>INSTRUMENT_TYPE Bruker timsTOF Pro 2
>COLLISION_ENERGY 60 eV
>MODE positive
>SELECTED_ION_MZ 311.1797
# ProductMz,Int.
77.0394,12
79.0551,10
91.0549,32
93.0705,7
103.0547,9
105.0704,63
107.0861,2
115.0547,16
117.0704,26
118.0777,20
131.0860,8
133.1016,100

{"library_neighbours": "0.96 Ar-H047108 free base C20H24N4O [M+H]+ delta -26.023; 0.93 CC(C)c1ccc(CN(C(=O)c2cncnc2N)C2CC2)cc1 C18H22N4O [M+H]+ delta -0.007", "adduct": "[M+H]+", "candidate_formulas": "C14H20F2N6 (+2.2 ppm), C16H26N2O2S (+3.0 ppm), C15H28ClFO3 (+4.3 ppm), C9H23FN8OS (+8.0 ppm); 25 CHNOPSFCl formulas within 10 ppm", "formula": "C16H26N2O2S", "smiles": "CCNS(=O)(=O)C1CCN(Cc2cc(C)c(C)cc2C)C1"}
